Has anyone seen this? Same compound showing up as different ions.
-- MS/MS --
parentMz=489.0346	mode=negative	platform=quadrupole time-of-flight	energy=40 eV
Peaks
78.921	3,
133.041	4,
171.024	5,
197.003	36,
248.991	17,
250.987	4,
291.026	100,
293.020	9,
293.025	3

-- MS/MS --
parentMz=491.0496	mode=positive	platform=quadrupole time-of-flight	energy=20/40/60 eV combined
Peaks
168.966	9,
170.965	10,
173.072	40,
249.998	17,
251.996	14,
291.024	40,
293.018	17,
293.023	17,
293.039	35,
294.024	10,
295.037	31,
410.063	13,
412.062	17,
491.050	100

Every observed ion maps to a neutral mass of 490.0419 from 489.0346 as [M-H]-, 490.0423 from 491.0496 as [M+H]+.
{"formula": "C19H19BrN6O3S", "fragments": "from the [M-H]- precursor, 291.026 C12H12BrN4-, 197.003 C7H5N2O3S-, 133.041 C7H5N2O-, 78.921 Br-", "smiles": "NS(=O)(=O)c1ccc(NC(=O)N2CCn3c(Cc4cccc(Br)c4)nnc3C2)cc1"}
